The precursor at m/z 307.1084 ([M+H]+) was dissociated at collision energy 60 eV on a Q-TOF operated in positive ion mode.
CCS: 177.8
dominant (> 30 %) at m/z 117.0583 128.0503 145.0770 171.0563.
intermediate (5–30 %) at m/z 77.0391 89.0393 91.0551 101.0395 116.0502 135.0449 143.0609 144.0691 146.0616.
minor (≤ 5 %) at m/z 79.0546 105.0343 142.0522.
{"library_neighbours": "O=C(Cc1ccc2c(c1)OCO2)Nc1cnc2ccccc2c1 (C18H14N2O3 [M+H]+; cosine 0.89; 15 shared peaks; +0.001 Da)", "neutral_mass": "306.1004", "formula": "C18H14N2O3", "fragments": "171.0563 C10H7N2O+; 145.0770 C9H9N2+; 144.0691 C9H8N2+; 135.0449 C8H7O2+; 128.0503 C9H6N+; 117.0583 C8H7N+; 116.0502 C8H6N+; 77.0391 C6H5+", "rdbe": "13", "smiles": "O=C(Cc1ccc2c(c1)OCO2)Nc1ccc2ncccc2c1"}
